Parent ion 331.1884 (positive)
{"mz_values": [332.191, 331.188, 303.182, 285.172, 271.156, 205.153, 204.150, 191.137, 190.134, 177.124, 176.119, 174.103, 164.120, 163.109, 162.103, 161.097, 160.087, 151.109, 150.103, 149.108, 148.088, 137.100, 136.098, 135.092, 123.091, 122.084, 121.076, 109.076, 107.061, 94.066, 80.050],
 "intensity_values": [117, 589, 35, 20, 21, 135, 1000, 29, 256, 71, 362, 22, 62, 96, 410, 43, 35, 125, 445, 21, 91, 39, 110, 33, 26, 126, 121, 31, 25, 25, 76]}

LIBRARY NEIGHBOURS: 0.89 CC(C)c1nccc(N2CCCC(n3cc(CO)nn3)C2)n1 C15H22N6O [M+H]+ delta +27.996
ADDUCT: [M+H]+
CANDIDATE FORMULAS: C8H24ClFN10O (+1.2 ppm), C16H22N6O2 (+2.1 ppm), C13H26ClF3N4 (+4.0 ppm); 37 CHNOPSFCl formulas within 10 ppm
FORMULA: C16H22N6O2
FRAGMENTS: 204.150 C12H18N3+, 190.134 C11H16N3+, 176.119 C10H14N3+, 162.103 C9H12N3+, 150.103 C8H12N3+
SMILES: COC(=O)c1cn(C2CCCN(c3nc(C)nc(C)c3C)C2)nn1
INSTRUMENT: Bruker timsTOF Pro 2
COLLISION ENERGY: stepped 20/40/60 eV
CCS: 172.2
